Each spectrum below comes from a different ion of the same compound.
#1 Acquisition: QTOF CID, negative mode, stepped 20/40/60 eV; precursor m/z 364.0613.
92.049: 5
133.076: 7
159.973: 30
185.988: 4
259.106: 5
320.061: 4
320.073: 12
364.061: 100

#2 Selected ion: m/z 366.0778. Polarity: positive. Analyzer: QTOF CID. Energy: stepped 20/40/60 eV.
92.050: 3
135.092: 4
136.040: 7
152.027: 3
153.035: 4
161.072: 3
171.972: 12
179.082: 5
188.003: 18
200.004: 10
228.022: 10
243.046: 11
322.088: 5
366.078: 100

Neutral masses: 365.0686 from 364.0613 as [M-H]-, 365.0705 from 366.0778 as [M+H]+.
Q: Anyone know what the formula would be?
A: C17H17Cl2N3O2
Q: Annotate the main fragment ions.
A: from the [M+H]+ precursor, 243.046 C11H13Cl2N2+, 200.004 C9H8Cl2N+, 188.003 C8H8Cl2N+, 171.972 C7H4Cl2N+, 136.040 C7H6NO2+
Q: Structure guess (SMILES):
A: O=C(O)c1cccnc1CN1CCN(c2ccc(Cl)cc2Cl)CC1
